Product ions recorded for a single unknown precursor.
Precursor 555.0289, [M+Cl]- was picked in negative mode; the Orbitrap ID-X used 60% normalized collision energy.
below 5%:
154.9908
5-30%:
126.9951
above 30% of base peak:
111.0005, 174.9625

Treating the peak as [M+Cl]- leaves a neutral of 555.0289 - 34.9694 = 520.0595 Da.
formula_candidates=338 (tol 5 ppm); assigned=C20H17ClF4N4O4S; error=0.0 ppm; rdbe=12
How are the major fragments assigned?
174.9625 C6H4ClO2S-, loss of C14H13ClF4N4O2
111.0005 C6H4Cl-, loss of C14H13ClF4N4O4S
Annotation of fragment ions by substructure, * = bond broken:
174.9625 *S(=O)(=O)c1ccc(Cl)cc1
111.0005 *c1ccc(Cl)cc1
Spectrum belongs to Avagacestat (C20H17ClF4N4O4S); structure given as NC(=O)C(CCC(F)(F)F)N(Cc1ccc(-c2ncon2)cc1F)S(=O)(=O)c1ccc(Cl)cc1.
Class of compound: Oxadiazoles
